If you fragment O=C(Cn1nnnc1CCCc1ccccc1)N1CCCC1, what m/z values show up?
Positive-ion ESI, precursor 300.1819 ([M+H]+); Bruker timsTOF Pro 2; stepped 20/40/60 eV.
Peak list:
strong (>30%): 84.081 [C5H10N+] 91.055 [C7H7+] 112.076 [C6H10NO+] 300.183 [C16H22N5O+]
medium (5-30%): 70.066 [C4H8N+] 98.061 [C5H8NO+] 99.093 111.092 126.103 127.055 128.063 129.070 144.082 146.097 155.094 [C6H11N4O+] 257.166
CCS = 170.8
